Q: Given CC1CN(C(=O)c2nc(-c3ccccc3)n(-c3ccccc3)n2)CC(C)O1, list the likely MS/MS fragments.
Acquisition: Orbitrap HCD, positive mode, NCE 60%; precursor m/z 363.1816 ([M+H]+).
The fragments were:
strong (>30%): 117.0443 266.0927 [C15H12N3O2+] 95.0487 [C6H7O+]
medium (5-30%): 89.0382 98.0961 [C6H12N+] 105.0443 129.0444 [C8H5N2+] 166.0052
